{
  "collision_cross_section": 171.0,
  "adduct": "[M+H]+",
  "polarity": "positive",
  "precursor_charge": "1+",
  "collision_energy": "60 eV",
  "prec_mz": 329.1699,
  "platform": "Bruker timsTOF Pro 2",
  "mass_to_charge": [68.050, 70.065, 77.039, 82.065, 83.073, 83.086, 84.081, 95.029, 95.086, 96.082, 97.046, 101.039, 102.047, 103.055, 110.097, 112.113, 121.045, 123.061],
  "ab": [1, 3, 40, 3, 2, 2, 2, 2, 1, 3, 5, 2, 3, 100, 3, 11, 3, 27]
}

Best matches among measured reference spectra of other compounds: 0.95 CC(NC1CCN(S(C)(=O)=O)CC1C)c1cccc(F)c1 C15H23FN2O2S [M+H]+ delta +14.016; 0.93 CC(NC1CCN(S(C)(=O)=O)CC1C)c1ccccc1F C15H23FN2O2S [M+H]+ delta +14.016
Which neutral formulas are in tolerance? C10H25ClN6O4 (+0.1 ppm), C16H25FN2O2S (+1.7 ppm), C13H29O7P (-7.5 ppm), C14H24F4N2S (+9.1 ppm), C21H25ClO (+9.8 ppm); 43 CHNOPSFCl formulas within 10 ppm
What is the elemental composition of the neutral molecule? C16H25FN2O2S
Key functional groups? secondary amine, sulfonamide, benzene ring, piperidine, aryl fluoride
Resolved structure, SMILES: CCC1CN(S(C)(=O)=O)CCC1NC(C)c1cccc(F)c1
